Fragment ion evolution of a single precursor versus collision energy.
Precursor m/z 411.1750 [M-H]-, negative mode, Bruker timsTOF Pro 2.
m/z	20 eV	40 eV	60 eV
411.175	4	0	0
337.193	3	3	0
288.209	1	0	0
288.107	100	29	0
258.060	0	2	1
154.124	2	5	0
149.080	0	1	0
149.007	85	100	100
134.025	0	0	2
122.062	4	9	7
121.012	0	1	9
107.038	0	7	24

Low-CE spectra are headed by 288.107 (C16H18NO2S-); high-CE spectra are headed by 149.007 (C8H5OS-).
formula	C23H28N2O3S
smiles	COc1cccc(NC(=O)c2ccccc2SCC(=O)NCC2CCCCC2)c1
name	2-({[(cyclohexylmethyl)carbamoyl]methyl}sulfanyl)-N-(3-methoxyphenyl)benzamide
